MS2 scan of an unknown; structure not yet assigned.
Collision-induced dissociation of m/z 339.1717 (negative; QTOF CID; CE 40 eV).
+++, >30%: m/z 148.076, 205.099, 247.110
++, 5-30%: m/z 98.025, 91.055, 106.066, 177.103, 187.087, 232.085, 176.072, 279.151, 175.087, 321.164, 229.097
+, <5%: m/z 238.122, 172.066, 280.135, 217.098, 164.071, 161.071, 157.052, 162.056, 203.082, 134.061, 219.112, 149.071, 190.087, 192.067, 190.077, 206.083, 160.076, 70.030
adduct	[M-H]-
formula	C20H24N2O3
smiles	CC(=O)Nc1ccc(C)c(C(=O)NC(C)C(O)Cc2ccccc2)c1
